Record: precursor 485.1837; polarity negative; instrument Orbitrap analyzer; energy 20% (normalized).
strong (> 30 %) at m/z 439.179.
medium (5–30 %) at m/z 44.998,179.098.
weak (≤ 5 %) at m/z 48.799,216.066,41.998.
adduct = [M+HCOO]-
formula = C23H25FN4O4
fragments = 439.179 C23H24FN4O4-
neutral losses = CH2O2 (formic acid from the adduct) to 439.179
groups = lactam; aniline nitrogen; urea; benzene ring; piperazine; aryl fluoride
smiles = N(C(=O)N1CCN(c2ccc(F)cc2)CC1)C1CC(=O)N(c2ccc3c(c2)OCCO3)C1
